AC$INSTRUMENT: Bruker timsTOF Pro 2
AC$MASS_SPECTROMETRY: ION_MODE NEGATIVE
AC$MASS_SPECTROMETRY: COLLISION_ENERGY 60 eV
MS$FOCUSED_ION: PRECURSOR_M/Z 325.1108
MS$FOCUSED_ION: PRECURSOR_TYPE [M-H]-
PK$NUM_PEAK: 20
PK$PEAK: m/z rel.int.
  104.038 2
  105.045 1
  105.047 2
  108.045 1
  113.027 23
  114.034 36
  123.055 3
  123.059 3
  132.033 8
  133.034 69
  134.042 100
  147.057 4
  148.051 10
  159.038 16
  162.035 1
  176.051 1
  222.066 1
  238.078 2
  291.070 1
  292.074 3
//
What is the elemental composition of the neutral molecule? C17H15FN4O2
State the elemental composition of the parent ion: C17H14FN4O2-
Assign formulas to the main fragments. 159.038 C9H4FN2-; 148.051 C7H6N3O-; 147.057 C8H7N2O-; 134.042 C8H5FN-; 133.034 C8H4FN-; 132.033 C7H4N2O-; 114.034 C8H4N-
functional_groups: amide; benzene ring; indole; pyrimidine; aryl fluoride
Write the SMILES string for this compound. Cn1cnc2c(c1=O)CCN(C(=O)c1cc3cc(F)ccc3[nH]1)C2
